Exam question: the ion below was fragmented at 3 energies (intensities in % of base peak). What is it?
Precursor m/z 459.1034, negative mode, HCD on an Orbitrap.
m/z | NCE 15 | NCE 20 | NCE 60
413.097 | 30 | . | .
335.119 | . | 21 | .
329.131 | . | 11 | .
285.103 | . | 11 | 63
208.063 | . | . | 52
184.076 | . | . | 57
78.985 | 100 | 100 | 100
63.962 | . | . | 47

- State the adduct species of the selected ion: [M+HCOO]-
- Major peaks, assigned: 413.097 C21H18FN2O4S-; 335.119 C20H16FN2O2-; 285.103 C19H13N2O-; 184.076 C12H10NO-; 78.985 CH3O2S-; 63.962 O2S-
- Provide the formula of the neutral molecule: C21H19FN2O4S
- Candidate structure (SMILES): CS(=O)(=O)N(CC(=O)Nc1ccc(Oc2ccccc2)cc1)c1ccccc1F
